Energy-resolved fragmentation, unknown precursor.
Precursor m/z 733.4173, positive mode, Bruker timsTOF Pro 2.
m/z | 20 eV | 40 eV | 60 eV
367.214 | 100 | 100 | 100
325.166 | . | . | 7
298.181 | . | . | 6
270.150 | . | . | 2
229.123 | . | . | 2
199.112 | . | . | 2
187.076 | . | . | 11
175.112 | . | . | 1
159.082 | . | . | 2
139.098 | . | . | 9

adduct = [2M+H]+
formula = C21H26N4O2
smiles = CC(C)c1ccc2c(c1)C1(CCO2)CC1C(=O)N1CCn2cnnc2C1C
